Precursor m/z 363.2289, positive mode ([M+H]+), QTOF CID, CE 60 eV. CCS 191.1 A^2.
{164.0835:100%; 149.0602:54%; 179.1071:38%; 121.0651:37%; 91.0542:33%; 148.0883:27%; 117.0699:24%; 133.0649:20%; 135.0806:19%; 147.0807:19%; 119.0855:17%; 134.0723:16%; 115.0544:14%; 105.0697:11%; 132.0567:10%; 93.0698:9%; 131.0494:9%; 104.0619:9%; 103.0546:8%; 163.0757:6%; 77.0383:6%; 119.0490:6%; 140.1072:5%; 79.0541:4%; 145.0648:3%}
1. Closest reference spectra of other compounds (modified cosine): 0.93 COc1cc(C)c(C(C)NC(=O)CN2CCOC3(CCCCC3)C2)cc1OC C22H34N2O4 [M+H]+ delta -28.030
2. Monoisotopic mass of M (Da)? 362.2206
3. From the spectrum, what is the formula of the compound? C20H30N2O4
4. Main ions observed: 179.1071 C11H15O2+, 164.0835 C10H12O2+, 149.0602 C9H9O2+
5. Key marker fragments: 91.0542 = benzyl/tropylium
6. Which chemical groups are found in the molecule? amide, methoxy, tertiary amine, benzene ring, morpholine
7. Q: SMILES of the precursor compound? COc1cc(C)c(C(C)NC(=O)CN2CCOC3(CCC3)C2)cc1OC
